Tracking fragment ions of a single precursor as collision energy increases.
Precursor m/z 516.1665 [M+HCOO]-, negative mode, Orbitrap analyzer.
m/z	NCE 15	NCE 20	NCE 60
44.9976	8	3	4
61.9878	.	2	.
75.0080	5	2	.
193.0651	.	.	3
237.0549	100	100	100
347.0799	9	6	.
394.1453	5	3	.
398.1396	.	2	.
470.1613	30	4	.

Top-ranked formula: C28H25NO6. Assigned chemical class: Neoflavonoids. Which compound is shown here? EiM07-19709. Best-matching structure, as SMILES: COC(=O)C(Cc1ccccc1)NC(=O)C(C)Oc1ccc2c(-c3ccccc3)cc(=O)oc2c1.
